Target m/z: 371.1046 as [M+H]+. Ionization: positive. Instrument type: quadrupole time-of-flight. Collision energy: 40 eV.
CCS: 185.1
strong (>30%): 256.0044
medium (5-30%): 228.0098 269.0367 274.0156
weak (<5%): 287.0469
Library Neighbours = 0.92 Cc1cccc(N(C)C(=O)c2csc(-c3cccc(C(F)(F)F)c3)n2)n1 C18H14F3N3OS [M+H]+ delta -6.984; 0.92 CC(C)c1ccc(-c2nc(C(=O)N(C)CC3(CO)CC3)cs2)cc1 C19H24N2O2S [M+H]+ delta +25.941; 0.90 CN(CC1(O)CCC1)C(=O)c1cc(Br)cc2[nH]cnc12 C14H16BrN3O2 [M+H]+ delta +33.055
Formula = C17H17F3N2O2S
Fragments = 269.0367 C12H8F3N2S+; 256.0044 C11H5F3NOS+; 228.0098 C10H5F3NS+
Groups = amide; alcohol; benzene ring; thiazole; trifluoromethyl
Smiles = c1sc(-c2cccc(C(F)(F)F)c2)nc1C(=O)N(C)CC1(CO)CC1
